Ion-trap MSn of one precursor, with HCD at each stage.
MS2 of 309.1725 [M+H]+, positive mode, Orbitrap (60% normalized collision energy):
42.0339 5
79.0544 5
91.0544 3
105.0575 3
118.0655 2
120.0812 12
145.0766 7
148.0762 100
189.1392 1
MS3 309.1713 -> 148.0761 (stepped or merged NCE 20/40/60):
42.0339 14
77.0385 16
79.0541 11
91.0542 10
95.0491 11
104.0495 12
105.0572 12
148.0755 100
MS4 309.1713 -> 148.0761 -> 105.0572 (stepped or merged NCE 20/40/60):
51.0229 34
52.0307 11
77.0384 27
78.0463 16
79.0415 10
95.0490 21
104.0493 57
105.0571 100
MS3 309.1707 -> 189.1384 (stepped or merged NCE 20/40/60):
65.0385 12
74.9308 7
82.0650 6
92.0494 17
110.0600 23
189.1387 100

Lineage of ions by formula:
C18H21N4O+ -(C9H11N3)-> C9H10NO+ -(C2H3O)-> C7H7N+
formula: C18H20N4O
smiles: CN(C)c1ccc(C(=O)NCc2nn(C)c3ccccc23)cc1
name: 4-(DIMETHYLAMINO)-N-[(1-METHYL-1H-INDAZOL-3-YL)METHYL]BENZAMIDE
